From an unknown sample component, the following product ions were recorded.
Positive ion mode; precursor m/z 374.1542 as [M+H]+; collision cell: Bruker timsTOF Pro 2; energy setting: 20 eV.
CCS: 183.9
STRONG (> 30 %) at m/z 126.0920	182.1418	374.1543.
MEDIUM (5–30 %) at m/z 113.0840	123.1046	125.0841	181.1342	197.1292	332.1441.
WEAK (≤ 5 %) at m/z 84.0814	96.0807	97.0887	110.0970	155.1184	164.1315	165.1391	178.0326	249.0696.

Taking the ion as [M+H]+, the neutral mass is 374.1542 - 1.0073 = 373.1469 Da.
84 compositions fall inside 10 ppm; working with C19H23N3O3S (+2.4 ppm; RDBE 10).
Working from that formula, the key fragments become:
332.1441 C17H22N3O2S+, loss of ketene (C2H2O)
182.1418 C10H18N2O+, loss of C9H6NO2S
181.1342 C10H17N2O+, loss of C9H7NO2S
126.0920 C7H12NO+, loss of C12H12N2O2S
125.0841 C7H11NO+, loss of C12H13N2O2S
123.1046 C8H13N+, loss of C11H11N2O3S
113.0840 C6H11NO+, loss of C13H13N2O2S
110.0970 C7H12N+, loss of C12H12N2O3S
Here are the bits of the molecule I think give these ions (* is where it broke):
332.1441 *N(CC1CCCN1S(=O)(=O)c1cccc2cnccc12)C1CC1
182.1418 *N1CCCC1CN(C(C)=O)C1CC1
181.1342 *N1CCCC1CN(C(C)=O)C1CC1
126.0920 *C(*)CN(C(C)=O)C1CC1
With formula C19H23N3O3S, the structure that explains the spectrum is CC(=O)N(CC1CCCN1S(=O)(=O)c1cccc2cnccc12)C1CC1.
